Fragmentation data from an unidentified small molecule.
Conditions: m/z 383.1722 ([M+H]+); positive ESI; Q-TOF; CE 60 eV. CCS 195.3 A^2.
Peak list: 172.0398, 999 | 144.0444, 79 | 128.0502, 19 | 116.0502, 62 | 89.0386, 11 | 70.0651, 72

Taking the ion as [M+H]+, the neutral mass is 383.1722 - 1.0073 = 382.1649 Da.
92 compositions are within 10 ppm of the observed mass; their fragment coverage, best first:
C13H22N10O2S +0.3 ppm, 100%
C17H23FN4O5 -0.8 ppm, 100%
C20H22N4O4 +2.1 ppm, 100%
C18H27N2O5P -2.2 ppm, 100%
C18H19FN8O -4.3 ppm, 100%
Result: C20H22N4O4 (+2.1 ppm, RDBE 12). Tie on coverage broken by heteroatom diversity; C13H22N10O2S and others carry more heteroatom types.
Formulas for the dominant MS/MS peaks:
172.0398 C10H6NO2+, loss of C10H17N3O2
144.0444 C9H6NO+, loss of C11H17N3O3
116.0502 C8H6N+, loss of C12H17N3O4
70.0651 C4H8N+, loss of C16H15N3O4; pyrrolinium (proline/pyrrolidine immonium)
Cleavage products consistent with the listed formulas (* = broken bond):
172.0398 *C(=O)c1cnc2ccccc2c1O
144.0444 *c1cnc2ccccc2c1O
70.0651 *C1CCCN1*
What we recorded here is N-{2-[2-(cyclopropylcarbamoyl)pyrrolidin-1-yl]-2-oxoethyl}-4-hydroxyquinoline-3-carboxamide, with formula C20H22N4O4 and SMILES O=C(NCC(=O)N1CCCC1C(=O)NC1CC1)c1cnc2ccccc2c1O.
